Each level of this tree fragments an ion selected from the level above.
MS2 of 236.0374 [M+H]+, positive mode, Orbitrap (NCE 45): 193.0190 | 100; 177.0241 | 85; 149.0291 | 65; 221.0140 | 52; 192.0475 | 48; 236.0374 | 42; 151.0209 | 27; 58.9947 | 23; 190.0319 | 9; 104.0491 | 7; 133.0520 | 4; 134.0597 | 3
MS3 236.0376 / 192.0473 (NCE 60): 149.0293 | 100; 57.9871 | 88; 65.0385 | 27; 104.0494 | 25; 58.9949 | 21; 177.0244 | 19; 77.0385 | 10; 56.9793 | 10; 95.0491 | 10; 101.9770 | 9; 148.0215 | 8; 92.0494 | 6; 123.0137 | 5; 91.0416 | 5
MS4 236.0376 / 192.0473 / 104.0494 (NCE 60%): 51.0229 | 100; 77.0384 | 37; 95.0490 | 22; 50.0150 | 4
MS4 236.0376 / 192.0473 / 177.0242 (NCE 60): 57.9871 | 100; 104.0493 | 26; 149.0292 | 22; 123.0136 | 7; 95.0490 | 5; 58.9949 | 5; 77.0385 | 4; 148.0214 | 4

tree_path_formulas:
C11H10NO3S+, minus CO2 gives C10H10NOS+, minus CH3 gives C9H7NOS+
formula	C11H9NO3S
smiles	c1(-c2ccc(OC)cc2)ncc(C(=O)O)s1
